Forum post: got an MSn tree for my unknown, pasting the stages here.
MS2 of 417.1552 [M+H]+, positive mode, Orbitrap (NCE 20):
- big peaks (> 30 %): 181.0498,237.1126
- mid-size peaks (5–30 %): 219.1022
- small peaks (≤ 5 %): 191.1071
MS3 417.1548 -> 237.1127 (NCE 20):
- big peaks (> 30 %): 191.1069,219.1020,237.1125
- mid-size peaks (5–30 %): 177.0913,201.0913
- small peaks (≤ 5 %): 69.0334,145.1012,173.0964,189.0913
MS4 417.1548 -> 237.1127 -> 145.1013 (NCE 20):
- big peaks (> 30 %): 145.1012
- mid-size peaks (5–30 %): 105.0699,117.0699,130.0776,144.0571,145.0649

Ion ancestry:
C22H25O8+ -(C9H8O4)-> C13H17O4+ -(C2H4O4)-> C11H13+
formula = C22H24O8
class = Azaphilones
smiles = CC=CC1=CC2=C(CO1)C(=O)C(C)(O)C(OC(=O)c1c(O)cc(OC)c(O)c1C)C2
